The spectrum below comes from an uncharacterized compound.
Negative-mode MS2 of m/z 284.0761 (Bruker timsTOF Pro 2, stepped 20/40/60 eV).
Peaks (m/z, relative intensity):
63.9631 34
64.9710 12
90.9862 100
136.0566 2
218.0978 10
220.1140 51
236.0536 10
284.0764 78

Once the [M-H]- adduct is accounted for, M = 284.0761 + 1.0073 = 285.0834 Da.
At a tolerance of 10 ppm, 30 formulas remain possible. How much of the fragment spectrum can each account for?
C13H16FNO3S -0.4 ppm, 100%
C7H17FN5O2PS +3.2 ppm, 100%
C16H15NO2S +3.6 ppm, 100%
C8H19N3O4S2 +5.9 ppm, 100%
Fragment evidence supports C13H16FNO3S and C16H15NO2S equally; accepted formula C13H16FNO3S at -0.4 ppm with RDBE 6.
With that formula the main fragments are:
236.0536 C12H11FNOS-, loss of CH4O2
220.1140 C13H15FNO-, loss of sulfur dioxide (O2S)
218.0978 C13H13FNO-, loss of H2O2S
90.9862 C2H3O2S-, loss of C11H12FNO
64.9710 HO2S-, loss of C13H14FNO
63.9631 O2S-, loss of C13H15FNO
Fragments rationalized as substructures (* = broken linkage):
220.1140 *CCC(C*)C(=O)NCc1ccc(F)c(C)c1
218.0978 *CCC(C*)C(=O)NCc1ccc(F)c(C)c1
So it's Cc1cc(CNC(=O)C2CCS(=O)(=O)C2)ccc1F, which fits C13H16FNO3S.
